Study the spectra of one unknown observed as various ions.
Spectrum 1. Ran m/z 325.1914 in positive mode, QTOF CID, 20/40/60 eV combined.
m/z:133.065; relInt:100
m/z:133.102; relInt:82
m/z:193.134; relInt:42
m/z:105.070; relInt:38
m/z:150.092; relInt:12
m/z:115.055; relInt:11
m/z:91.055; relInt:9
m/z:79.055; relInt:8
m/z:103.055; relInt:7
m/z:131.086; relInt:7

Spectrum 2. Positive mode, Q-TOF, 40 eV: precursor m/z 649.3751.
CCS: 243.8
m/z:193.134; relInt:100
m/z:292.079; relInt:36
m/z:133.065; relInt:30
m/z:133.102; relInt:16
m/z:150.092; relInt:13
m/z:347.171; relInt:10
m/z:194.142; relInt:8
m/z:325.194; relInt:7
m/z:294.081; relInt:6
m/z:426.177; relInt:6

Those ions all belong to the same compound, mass 324.1841 from 325.1914 as [M+H]+; 324.1839 from 649.3751 as [2M+H]+.
1. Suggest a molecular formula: C20H24N2O2
2. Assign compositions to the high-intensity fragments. from the [2M+H]+ precursor, 194.142 C11H18N2O+; 193.134 C11H17N2O+; 150.092 C9H12NO+; 133.102 C10H13+; 133.065 C9H9O+
3. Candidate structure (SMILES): c1ccc2c(c1)C(NC(=O)NCCc1ccc(C)cc1C)C(O)C2
